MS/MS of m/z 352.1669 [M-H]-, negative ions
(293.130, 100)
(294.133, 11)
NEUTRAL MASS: 353.1739
FORMULA: C20H23N3O3
GROUPS: amide, alcohol, aniline nitrogen, benzene ring, piperidine
SMILES: C1(O)(CC(N)=O)CCCN(C(=O)c2cccc(Nc3ccccc3)c2)C1
INSTRUMENT: Bruker timsTOF Pro 2
COLLISION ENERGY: 20 eV
CCS: 196.4
